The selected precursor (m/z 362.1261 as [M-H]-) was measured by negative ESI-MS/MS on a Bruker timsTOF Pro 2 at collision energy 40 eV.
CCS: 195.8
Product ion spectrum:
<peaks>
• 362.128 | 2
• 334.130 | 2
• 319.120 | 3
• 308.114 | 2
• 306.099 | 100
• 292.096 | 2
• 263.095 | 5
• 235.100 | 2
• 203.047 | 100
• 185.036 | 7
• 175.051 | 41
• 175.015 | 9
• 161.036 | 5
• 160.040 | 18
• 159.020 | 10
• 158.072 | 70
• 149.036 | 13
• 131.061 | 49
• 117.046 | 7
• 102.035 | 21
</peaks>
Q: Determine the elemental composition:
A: C19H17N5O3
Q: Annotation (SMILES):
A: c1(C(=O)Nc2ccc3c(c2)NC(=O)C(C)O3)nn(-c2ccccc2)nc1C
Q: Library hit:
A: 5-methyl-N-(2-methyl-3-oxo-3,4-dihydro-2H-1,4-benzoxazin-6-yl)-2-phenyl-2H-1,2,3-triazole-4-carboxamide
